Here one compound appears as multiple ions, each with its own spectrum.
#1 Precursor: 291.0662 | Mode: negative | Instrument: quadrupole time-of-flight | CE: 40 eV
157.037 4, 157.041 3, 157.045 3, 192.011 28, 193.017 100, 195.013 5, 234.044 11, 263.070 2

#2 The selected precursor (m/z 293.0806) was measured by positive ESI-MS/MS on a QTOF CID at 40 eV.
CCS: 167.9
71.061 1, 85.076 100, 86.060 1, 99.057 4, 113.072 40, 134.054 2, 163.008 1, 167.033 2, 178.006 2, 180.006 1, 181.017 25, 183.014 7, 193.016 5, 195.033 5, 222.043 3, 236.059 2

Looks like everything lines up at 292.0735 from 291.0662 as [M-H]-; 292.0733 from 293.0806 as [M+H]+ neutral.
Q: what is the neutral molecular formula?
C13H13ClN4O2
Note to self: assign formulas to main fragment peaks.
from the [M-H]- precursor, 234.044 C11H9ClN3O-; 193.017 C9H6ClN2O-; 157.041 C9H5N2O-
Can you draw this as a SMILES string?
O=C1CN(Cc2nc3ccc(Cl)cc3c(=O)[nH]2)CCN1
